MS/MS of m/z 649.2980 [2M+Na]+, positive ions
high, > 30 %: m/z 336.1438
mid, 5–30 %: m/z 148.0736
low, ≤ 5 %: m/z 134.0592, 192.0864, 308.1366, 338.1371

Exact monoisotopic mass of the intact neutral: 313.1539. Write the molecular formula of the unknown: C16H19N5O2. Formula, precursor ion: C32H38N10NaO4+. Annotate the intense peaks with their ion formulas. 336.1438 C16H19N5NaO2+; 148.0736 C7H11NNaO+. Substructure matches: amide, benzene ring. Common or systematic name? 1-[2-(4-phenyl-1H-1,2,3-triazol-1-yl)acetamido]cyclopentane-1-carboxamide. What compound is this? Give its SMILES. NC(=O)C1(NC(=O)Cn2cc(-c3ccccc3)nn2)CCCC1. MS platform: Bruker timsTOF Pro 2. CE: 40 eV. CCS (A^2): 245.3.
